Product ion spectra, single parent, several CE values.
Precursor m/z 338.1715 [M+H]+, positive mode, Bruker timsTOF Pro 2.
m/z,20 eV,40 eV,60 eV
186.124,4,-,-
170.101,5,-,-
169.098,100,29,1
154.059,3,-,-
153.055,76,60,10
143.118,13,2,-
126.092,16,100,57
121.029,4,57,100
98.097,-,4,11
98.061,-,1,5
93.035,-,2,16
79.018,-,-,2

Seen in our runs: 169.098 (C8H13N2O2+) tops the low-energy scan, 121.029 (C7H5O2+) tops the high-energy scan.
Empirical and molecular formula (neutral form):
C16H23N3O5
Please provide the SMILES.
COC(=O)c1cc(CNC(=O)NC(C)CN2CCCC2=O)oc1C
